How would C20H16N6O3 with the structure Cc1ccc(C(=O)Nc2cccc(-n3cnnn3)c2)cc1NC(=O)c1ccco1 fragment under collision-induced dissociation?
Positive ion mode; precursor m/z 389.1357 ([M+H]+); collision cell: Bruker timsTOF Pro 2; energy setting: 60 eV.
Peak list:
strong (>30%): 95.013 [C5H3O2+]
medium (5-30%): 200.071 [C12H10NO2+] 172.076 [C11H10NO+] 144.081 [C10H10N+] 143.073 [C10H9N+] 127.054 117.070 106.065 [C7H8N+] 90.034 [C6H4N+] 81.034 79.054 [C6H7+] 77.039 [C6H5+]
Collision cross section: 187.7
